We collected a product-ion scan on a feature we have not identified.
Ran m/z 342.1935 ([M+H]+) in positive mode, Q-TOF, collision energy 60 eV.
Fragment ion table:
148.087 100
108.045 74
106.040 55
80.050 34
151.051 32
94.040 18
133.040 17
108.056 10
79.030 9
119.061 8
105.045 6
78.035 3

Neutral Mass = 341.1852
Precursor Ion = C18H24N5O2+
Fragments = 151.051 C7H7N2O2+, 148.087 C8H10N3+, 133.040 C7H5N2O+, 108.056 C5H6N3+, 108.045 C6H6NO+, 106.040 C5H4N3+, 94.040 C4H4N3+, 80.050 C5H6N+
Formula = C18H23N5O2
Rdbe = 10
Smiles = c1(C(=O)NCc2ccc(OCCC)nc2)ccnc(N2CCCC2)n1
Name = N-[(6-propoxypyridin-3-yl)methyl]-2-(pyrrolidin-1-yl)pyrimidine-4-carboxamide
